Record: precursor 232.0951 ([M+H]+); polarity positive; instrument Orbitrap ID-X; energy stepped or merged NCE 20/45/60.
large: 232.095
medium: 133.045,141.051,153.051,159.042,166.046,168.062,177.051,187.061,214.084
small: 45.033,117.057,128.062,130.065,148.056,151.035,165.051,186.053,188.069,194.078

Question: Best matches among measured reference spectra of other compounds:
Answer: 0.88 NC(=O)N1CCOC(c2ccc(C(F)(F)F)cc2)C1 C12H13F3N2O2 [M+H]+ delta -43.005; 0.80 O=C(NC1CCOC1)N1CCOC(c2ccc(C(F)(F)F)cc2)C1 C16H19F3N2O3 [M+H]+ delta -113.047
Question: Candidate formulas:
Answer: C6H10FN7O2 (-0.8 ppm), C8H13F4NO2 (-1.8 ppm), C11H12F3NO (+3.1 ppm), C9H9N7O (+4.2 ppm); 6 CHNOPSFCl formulas within 5 ppm
Question: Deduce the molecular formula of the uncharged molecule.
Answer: C11H12F3NO
Question: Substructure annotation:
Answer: secondary amine; benzene ring; morpholine; trifluoromethyl
Question: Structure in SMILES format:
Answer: FC(F)(F)c1cccc(C2CNCCO2)c1
Question: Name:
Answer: Flumexadol
